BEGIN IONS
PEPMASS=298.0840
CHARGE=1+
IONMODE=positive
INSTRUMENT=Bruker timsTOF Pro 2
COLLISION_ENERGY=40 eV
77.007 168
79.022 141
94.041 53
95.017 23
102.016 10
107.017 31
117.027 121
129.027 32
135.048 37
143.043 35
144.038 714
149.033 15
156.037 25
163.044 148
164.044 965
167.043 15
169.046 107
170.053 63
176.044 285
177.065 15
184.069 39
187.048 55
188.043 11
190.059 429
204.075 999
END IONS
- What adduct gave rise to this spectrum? [M+H]+
- Deduce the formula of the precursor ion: C10H15F3N3O2S+
- Molecular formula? C10H14F3N3O2S
- double_bond_equivalents: 4
- Annotation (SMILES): CCS(=O)(=O)CC(C)Nc1nccc(C(F)(F)F)n1
